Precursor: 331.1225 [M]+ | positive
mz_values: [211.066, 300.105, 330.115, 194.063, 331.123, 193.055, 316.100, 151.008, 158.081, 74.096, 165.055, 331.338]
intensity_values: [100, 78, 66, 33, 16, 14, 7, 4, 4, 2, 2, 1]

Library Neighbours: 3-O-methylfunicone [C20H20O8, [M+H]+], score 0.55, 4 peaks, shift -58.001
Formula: C18H21NO3S
Smiles: c1cc(OC)c(OC)c(C(=O)c2c(N)sc3c2CCC(C)C3)c1
Instrument: Orbitrap ID-X
Collision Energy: NCE 20%
